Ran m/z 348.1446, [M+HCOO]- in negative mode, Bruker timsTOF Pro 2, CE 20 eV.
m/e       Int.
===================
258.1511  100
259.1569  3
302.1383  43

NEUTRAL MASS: 303.1471
CANDIDATE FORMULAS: C17H21NO4 (-2.2 ppm), C8H23FN5O4P (-2.5 ppm), C10H18FN7O3 (+2.9 ppm); 24 CHNOPSFCl formulas within 10 ppm
FORMULA: C17H21NO4
FRAGMENTS: 302.1383 C17H20NO4-, 258.1511 C16H20NO2-
NEUTRAL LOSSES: CH2O2 (formic acid from the adduct) to 302.1383
GROUPS: carboxylic acid; amide; methoxy; benzene ring
SMILES: COc1cc(CNC(=O)C2C3CCCCC32)ccc1C(=O)O
NAME: 4-[({bicyclo[4.1.0]heptan-7-yl}formamido)methyl]-2-methoxybenzoic acid
